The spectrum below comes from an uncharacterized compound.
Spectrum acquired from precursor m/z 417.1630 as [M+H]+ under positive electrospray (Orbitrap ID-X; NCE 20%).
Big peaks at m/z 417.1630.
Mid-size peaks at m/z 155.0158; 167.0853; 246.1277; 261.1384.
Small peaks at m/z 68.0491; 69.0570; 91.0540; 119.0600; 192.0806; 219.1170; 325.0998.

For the [M+H]+ case the neutral comes to 417.1630 - 1.0073 = 416.1557 Da.
85 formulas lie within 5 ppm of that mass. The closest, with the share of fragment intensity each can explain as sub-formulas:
C25H24N2O2S -0.3 ppm, 100%
C16H26FN6O2PS -0.6 ppm, 94%
C15H22F2N8O2S +0.7 ppm, 94%
C12H23F3N8O3S -2.1 ppm, 100%
Tied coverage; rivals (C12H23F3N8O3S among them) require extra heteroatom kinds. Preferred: C25H24N2O2S, -0.3 ppm, RDBE 15.
Proposed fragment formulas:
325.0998 C18H17N2O2S+, loss of C7H8
261.1384 C18H17N2+, loss of C7H8O2S
246.1277 C18H16N+, loss of C7H9NO2S
192.0806 C14H10N+, loss of C11H15NO2S
167.0853 C13H11+, loss of C12H14N2O2S
155.0158 C7H7O2S+, loss of C18H18N2
68.0491 C4H6N+, loss of C21H19NO2S
Identified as Cc1ccc(S(=O)(=O)N2CCC(C(C#N)(c3ccccc3)c3ccccc3)C2)cc1 (molecular formula C25H24N2O2S).
